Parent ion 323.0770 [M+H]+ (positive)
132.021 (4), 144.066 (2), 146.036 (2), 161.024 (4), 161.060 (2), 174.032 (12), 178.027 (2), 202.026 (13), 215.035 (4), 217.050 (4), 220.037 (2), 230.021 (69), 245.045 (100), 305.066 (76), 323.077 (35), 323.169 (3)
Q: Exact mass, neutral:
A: 322.0689
Q: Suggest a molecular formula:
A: C15H14O8
Q: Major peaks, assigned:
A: 305.066 C15H13O7+, 245.045 C13H9O5+, 230.021 C12H6O5+, 202.026 C11H6O4+, 174.032 C10H6O3+
Q: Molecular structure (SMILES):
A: COC(=O)c1c(O)c(O)cc2oc3c(c(=O)c12)COC(C)(O)C3
Q: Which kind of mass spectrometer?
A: Orbitrap ID-X
Q: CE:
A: NCE 15/20/60 merged
